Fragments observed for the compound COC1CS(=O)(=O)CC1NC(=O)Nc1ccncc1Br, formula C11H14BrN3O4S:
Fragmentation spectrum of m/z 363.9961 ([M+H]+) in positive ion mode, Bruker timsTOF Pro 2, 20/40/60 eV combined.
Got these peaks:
93.0453:6[C5H5N2+] 94.0529:18[C5H6N2+] 120.0325:2[C6H4N2O+] 172.9712:100[C5H6BrN2+] 198.9506:22[C6H4BrN2O+] 363.9964:24[C11H15BrN3O4S+]
